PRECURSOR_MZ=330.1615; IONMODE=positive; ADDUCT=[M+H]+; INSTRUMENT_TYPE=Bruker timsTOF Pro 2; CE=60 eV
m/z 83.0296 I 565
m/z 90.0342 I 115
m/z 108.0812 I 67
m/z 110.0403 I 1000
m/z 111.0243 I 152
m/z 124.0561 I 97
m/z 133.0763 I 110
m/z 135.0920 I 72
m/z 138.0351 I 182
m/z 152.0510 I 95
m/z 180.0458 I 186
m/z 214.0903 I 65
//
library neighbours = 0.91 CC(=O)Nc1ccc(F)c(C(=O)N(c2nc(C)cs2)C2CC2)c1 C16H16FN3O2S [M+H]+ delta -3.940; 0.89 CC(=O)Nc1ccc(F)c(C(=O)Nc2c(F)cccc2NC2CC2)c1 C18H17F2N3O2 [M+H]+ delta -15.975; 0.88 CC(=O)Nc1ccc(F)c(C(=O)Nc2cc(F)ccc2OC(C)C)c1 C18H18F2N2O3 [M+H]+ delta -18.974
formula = C18H20FN3O2
smiles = CC(=O)Nc1ccc(F)c(C(=O)Nc2ccc(C)cc2NCC)c1
